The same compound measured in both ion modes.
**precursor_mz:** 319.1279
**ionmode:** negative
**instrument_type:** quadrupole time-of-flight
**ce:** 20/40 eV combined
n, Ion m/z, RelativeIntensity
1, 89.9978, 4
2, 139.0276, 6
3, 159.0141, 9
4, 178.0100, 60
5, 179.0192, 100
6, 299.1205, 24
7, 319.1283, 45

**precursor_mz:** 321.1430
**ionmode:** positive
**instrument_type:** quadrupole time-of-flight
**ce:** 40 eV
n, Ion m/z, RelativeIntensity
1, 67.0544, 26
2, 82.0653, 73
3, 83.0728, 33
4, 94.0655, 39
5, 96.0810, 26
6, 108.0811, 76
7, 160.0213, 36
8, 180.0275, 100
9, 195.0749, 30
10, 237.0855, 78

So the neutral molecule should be 320.1352 from 319.1279 as [M-H]-; 320.1357 from 321.1430 as [M+H]+.
1. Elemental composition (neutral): C14H19F3N2O3
2. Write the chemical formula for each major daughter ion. from the [M+H]+ precursor, 237.0855 C9H12F3N2O2+; 180.0275 C6H5F3NO2+; 108.0811 C7H10N+; 94.0655 C6H8N+; 82.0653 C5H8N+
3. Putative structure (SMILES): C1CC1C1CN(C2CC(=O)N(CC(F)(F)F)C2=O)CC(C)O1
4. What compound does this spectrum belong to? 3-(2-cyclopropyl-6-methylmorpholin-4-yl)-1-(2,2,2-trifluoroethyl)pyrrolidine-2,5-dione
